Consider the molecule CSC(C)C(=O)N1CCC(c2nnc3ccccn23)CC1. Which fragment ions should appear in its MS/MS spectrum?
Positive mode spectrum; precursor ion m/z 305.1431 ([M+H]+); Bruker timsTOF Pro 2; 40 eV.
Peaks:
high [>30%]: 203.1298 [C11H15N4+] | mid [5-30%]: 201.1138 [C11H13N4+]; 186.1030 [C11H12N3+]; 168.0848 [C9H14NS+]; 146.0720 [C8H8N3+]; 120.0564 [C6H6N3+]; 95.0608; 93.0453; 82.0656 [C5H8N+]; 75.0267 [C3H7S+] | low [<5%]: 257.1386 [C14H17N4O+]; 172.0871 [C10H10N3+]; 159.0792; 148.0881 [C8H10N3+]; 147.0923; 110.0973 [C7H12N+]; 109.0769; 84.0810 [C5H10N+]
Collision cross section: 169.2
